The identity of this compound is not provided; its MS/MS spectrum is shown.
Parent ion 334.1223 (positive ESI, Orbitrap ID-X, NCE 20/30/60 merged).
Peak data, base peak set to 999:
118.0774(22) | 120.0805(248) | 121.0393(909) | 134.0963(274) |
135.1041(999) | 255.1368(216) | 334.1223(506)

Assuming [M+H]+, subtracting the adduct gives 334.1223 - 1.0073 = 333.1150 Da for the neutral.
For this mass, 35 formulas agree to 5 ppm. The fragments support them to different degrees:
C16H19N3O3S +0.9 ppm, 100%
C13H20FN3O4S -2.5 ppm, 100%
C13H17F2N3O5 +4.2 ppm, 100%
C12H18F2N5O2P -4.8 ppm, 100%
Both C16H19N3O3S and C13H17F2N3O5 annotate the same product ions, yet the formula is C16H19N3O3S (+0.9 ppm, RDBE 9).
Annotated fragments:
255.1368 C15H17N3O+, loss of CH3O2S
135.1041 C9H13N+, loss of C7H7N2O3S
134.0963 C9H12N+, loss of C7H8N2O3S
121.0393 C6H5N2O+, loss of C10H15NO2S
120.0805 C8H10N+, loss of C8H10N2O3S
This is 2-[2,5-dimethyl(methylsulfonyl)anilino]-N-(3-pyridinyl)acetamide (C16H19N3O3S): Cc1ccc(C)c(N(CC(=O)Nc2cccnc2)S(C)(=O)=O)c1
